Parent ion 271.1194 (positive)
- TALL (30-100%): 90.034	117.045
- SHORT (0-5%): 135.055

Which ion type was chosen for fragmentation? [M+H]+. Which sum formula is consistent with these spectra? C14H14N4O2. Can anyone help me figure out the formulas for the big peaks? 117.045 C7H5N2+; 90.034 C6H4N+. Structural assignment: Cc1cc(CN(C)C(=O)c2ccc(C#N)c(C)n2)no1. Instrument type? Bruker timsTOF Pro 2. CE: 60 eV. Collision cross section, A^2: 161.8.
